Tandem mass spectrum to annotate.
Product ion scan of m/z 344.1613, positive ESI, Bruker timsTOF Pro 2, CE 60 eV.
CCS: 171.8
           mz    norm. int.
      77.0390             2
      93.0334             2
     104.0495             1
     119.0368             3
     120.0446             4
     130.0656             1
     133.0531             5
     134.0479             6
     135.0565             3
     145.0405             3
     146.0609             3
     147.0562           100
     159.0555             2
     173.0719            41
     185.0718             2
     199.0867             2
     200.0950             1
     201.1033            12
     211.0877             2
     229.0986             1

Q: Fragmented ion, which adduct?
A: [M+H]+
Q: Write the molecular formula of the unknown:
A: C18H21N3O4
Q: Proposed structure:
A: O=C(O)C1CCCN1C(=O)C1CCN(c2nc3ccccc3o2)CC1
